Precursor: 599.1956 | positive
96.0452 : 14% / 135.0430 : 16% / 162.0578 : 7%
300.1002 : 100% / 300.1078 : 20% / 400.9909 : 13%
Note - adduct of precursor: [2M+H]+
Based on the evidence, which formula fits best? C12H17N3O4S
Assigned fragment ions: 300.1002 C12H18N3O4S+; 162.0578 C6H12NO2S+; 96.0452 C5H6NO+
Total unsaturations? 6
Detected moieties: amide; sulfonamide; pyridine; piperidine
Any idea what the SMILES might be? CS(=O)(=O)N1CCCC(NC(=O)c2cccnc2O)C1
Which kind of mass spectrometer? Bruker timsTOF Pro 2
Collision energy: 40 eV
Collision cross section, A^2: 224.1
